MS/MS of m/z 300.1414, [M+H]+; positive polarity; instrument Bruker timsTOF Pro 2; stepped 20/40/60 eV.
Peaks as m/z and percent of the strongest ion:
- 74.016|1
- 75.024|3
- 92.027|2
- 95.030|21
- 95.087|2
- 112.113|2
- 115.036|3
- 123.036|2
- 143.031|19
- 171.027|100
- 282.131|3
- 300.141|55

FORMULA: C15H19F2NO3
SMILES: CC1CC(CO)CCN1C(=O)c1cccc(OC(F)F)c1
